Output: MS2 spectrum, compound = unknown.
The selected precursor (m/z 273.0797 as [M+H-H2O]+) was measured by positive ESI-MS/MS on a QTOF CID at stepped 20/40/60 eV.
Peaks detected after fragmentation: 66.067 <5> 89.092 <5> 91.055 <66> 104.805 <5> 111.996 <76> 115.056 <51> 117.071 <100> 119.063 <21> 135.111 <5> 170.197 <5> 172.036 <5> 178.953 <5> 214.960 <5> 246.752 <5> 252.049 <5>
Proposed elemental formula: C15H15ClN2O2
Inferred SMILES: O=C(NCC(CO)c1ccccc1)c1ccc(Cl)cn1
